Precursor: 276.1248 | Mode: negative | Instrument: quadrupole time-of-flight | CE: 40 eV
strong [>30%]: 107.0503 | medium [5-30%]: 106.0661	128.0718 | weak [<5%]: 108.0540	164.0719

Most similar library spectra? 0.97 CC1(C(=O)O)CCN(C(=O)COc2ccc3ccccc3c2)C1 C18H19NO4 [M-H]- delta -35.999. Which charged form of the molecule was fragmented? [M-H]-. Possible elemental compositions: C8H19N7O2S (-0.1 ppm), C15H19NO4 (+2.4 ppm), C10H20ClN5O2 (+5.5 ppm), C13H16FN5O (-6.5 ppm), C16H20FNS (+7.3 ppm); 16 CHNOPSFCl formulas within 10 ppm. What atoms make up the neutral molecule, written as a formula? C15H19NO4. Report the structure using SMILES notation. Cc1ccc(OCC(=O)N2CCC(C)(C(=O)O)C2)cc1. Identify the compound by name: 3-methyl-1-[2-(4-methylphenoxy)acetyl]pyrrolidine-3-carboxylic acid.
